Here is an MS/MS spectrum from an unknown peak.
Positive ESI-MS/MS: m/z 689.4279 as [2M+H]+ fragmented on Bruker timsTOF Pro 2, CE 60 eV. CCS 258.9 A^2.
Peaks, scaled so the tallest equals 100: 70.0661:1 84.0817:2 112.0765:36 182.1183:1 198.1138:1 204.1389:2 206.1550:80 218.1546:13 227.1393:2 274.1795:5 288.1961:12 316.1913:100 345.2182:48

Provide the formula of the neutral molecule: C20H28N2O3. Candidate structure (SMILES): CC1(C(=O)N2CCC(OCCCc3ccccc3)C2)CCC(=O)NC1.
